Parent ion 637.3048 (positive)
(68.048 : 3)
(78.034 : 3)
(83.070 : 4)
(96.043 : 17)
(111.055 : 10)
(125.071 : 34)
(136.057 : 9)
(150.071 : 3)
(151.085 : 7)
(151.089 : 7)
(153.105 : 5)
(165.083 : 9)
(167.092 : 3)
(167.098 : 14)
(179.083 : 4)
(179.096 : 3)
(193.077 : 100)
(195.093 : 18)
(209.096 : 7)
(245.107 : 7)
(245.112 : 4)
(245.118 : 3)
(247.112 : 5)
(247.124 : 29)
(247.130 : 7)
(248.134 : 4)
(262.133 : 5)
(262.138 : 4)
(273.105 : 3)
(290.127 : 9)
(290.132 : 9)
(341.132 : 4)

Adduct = [2M+H]+
Formula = C16H19FN4O2
Fragments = 247.124 C14H16FN2O+, 195.093 C10H12FN2O+, 193.077 C10H10FN2O+, 167.098 C9H12FN2+, 165.083 C9H10FN2+, 125.071 C6H9N2O+, 111.055 C5H7N2O+, 96.043 C5H6NO+
Groups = lactam, secondary amine, urea, benzene ring, piperidine, piperazine, pyrrolidine
Smiles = C1C(=O)N(c2cccc(F)c2)CCN1C(=O)NC1C2CNCC21
Instrument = Bruker timsTOF Pro 2
Collision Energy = 60 eV
Ccs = 246.8
